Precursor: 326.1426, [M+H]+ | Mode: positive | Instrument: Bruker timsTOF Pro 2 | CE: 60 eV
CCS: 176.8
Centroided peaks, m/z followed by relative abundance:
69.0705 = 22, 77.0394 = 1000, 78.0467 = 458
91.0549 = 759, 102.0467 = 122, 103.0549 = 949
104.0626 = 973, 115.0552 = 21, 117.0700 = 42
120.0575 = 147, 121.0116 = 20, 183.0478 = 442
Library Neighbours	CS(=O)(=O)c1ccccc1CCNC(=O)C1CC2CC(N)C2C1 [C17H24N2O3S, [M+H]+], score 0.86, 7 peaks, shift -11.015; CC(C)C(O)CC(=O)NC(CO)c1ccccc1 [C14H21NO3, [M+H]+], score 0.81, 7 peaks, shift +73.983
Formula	C16H23NO4S
Fragments	183.0478 C9H11O2S+; 120.0575 C8H8O+; 104.0626 C8H8+; 103.0549 C8H7+; 102.0467 C8H6+; 91.0549 C7H7+; 78.0467 C6H6+; 77.0394 C6H5+
Groups	amide; sulfone; benzene ring
Smiles	Cc1ccc(CNC(=O)C2(C(C)C)COC2)cc1S(C)(=O)=O
